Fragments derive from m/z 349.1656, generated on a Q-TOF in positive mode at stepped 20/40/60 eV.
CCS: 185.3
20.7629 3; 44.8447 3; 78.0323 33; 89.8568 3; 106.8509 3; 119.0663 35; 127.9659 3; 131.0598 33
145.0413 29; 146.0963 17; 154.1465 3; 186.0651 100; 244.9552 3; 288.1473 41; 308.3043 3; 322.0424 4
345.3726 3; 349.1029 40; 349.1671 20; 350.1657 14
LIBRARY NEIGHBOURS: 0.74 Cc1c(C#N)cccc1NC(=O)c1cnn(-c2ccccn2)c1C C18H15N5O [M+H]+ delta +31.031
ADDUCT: [M+H]+
FORMULA: C20H20N4O2
FRAGMENTS: 186.0651 C10H8N3O+; 146.0963 C10H12N+; 78.0323 C5H4N+
NAME: {2-[5-methyl-1-(pyridin-2-yl)-1H-pyrazole-4-carbonyl]-1,2,3,4-tetrahydroisoquinolin-1-yl}methanol
SMILES: Cc1c(C(=O)N2CCc3ccccc3C2CO)cnn1-c1ccccn1
